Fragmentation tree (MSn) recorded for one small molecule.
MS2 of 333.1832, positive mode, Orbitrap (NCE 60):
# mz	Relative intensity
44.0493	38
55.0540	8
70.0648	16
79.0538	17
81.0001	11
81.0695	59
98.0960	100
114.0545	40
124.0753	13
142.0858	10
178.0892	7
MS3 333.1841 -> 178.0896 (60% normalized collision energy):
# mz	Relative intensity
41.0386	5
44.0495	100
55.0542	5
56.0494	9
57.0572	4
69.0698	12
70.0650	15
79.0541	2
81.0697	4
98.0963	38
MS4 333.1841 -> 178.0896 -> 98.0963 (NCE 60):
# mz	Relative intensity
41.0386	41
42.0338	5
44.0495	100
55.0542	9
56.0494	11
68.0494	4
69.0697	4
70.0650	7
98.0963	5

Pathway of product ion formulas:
C15H29N2O4S+ -(C8H13NO2)-> C7H16NO2S+ -(CH4O2S)-> C6H12N+
adduct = [M+H]+
formula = C15H28N2O4S
smiles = CS(=O)(=O)C1CCCN(C(=O)NCCC2CCOCC2)CC1
